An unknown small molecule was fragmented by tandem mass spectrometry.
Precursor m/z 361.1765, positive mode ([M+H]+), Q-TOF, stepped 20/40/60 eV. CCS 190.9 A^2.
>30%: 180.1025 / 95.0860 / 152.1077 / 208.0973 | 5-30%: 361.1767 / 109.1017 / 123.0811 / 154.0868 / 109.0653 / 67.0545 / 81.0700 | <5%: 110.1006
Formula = C19H24N2O5
Smiles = C1CCCC2(C1)CC(=O)N(CC(=O)Nc1cc(OC)cc(OC)c1)C2=O
Name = N-(3,5-dimethoxyphenyl)-2-{1,3-dioxo-2-azaspiro[4.5]decan-2-yl}acetamide
